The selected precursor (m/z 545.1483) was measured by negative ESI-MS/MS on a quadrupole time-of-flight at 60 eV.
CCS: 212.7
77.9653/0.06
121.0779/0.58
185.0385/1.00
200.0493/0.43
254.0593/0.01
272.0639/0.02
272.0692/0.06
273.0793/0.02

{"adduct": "[2M-H]-", "formula": "C10H15N3O4S", "rdbe": "5", "smiles": "CC(NS(=O)(=O)c1cnn(CC2CC2)c1)C(=O)O"}
